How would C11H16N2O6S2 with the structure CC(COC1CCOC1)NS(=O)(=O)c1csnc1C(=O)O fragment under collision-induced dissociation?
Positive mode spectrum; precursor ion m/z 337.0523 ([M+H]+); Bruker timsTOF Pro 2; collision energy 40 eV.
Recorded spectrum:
| Mass | rel_int |
| --- | --- |
| 190.958 | 1.00 |
| 172.947 | 0.13 |
| 175.945 | 0.11 |
Collision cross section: 163.8
